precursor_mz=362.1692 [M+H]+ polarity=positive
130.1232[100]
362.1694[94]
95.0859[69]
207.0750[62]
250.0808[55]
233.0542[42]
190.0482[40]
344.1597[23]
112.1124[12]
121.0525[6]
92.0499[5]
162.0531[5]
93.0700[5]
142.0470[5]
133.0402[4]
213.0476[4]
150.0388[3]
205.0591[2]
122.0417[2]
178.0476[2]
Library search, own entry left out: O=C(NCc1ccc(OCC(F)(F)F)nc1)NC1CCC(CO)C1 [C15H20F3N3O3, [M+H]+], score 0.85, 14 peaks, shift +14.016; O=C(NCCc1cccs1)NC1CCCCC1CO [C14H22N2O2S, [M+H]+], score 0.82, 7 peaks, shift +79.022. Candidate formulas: C16H22F3N3O3 (+1.7 ppm), C14H19F4N7 (-5.2 ppm), C12H18F3N9O (+9.1 ppm); 67 CHNOPSFCl formulas within 10 ppm. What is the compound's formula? C16H22F3N3O3. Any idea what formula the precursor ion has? C16H23F3N3O3+. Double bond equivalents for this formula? 6. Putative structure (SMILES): O=C(NCc1ccnc(OCC(F)(F)F)c1)NC1CCCCC1CO. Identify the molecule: 3-[2-(hydroxymethyl)cyclohexyl]-1-{[2-(2,2,2-trifluoroethoxy)pyridin-4-yl]methyl}urea. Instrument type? Bruker timsTOF Pro 2. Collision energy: stepped 20/40/60 eV. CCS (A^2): 179.7.
